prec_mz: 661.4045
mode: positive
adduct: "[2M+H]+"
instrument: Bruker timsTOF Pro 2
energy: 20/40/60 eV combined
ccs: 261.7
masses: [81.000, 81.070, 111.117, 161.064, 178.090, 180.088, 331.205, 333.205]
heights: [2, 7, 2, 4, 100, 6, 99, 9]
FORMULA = C16H30N2O3S
PRECURSOR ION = C32H61N4O6S2+
NAME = 3-(2-ethylcyclohexyl)-1-[(1s,4s)-4-methanesulfonylcyclohexyl]urea
SMILES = CCC1CCCCC1NC(=O)NC1CCC(S(C)(=O)=O)CC1
